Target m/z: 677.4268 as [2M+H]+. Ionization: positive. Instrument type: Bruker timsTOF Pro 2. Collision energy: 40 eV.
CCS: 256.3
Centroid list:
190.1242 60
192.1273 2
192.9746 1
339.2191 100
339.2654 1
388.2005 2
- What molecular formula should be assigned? C20H26N4O
- Propose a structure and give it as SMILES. CC1CN(Cc2nnc(C3CC3)n2C2CC2)C(c2ccccc2)CO1
- Compound: 4-[(4,5-dicyclopropyl-4H-1,2,4-triazol-3-yl)methyl]-2-methyl-5-phenylmorpholine
